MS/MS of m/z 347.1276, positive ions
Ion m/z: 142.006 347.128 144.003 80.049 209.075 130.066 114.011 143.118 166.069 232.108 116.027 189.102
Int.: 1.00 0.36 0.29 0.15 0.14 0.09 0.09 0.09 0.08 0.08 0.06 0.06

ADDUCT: [M+H]+
FORMULA: C17H19ClN4O2
SMILES: CN1C(=O)CC(CNC(=O)c2cc(Cl)cn2C)C1c1ccncc1
INSTRUMENT: Bruker timsTOF Pro 2
COLLISION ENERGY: 20/40/60 eV combined
CCS: 186.1
